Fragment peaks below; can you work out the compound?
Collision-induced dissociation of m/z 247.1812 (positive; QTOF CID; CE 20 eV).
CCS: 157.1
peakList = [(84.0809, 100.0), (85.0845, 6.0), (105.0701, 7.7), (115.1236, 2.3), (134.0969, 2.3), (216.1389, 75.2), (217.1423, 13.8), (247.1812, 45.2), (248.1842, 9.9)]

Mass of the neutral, [M+H]+ basis: 247.1812 - 1.0073 = 246.1739 Da
Considering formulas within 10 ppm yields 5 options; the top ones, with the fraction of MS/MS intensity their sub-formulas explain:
C12H23FN2O2 -1.8 ppm, 47%
C15H22N2O +2.9 ppm, 86%
C13H27O2P -3.8 ppm, 0%
C8H19FN8 +9.2 ppm, 48%
Going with C15H22N2O here - most fragments fit it, +2.9 ppm off, RDBE 6.
Fragments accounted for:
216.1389 C14H18NO+, loss of methylamine (CH5N)
105.0701 C8H9+, loss of C7H14N2O
84.0809 C5H10N+, loss of C10H13NO; tetrahydropyridinium (piperidine type)
Note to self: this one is CNC1CCCN(C(=O)Cc2ccc(C)cc2)C1, C15H22N2O.
